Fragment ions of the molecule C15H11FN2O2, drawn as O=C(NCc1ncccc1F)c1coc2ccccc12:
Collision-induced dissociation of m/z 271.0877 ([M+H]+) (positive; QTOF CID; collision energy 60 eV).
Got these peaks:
63.0233   2.7 C5H3+ / 89.0392   100.0 / 117.0343   8.0 / 145.0294   43.0 C9H5O2+
CCS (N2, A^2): 159.1
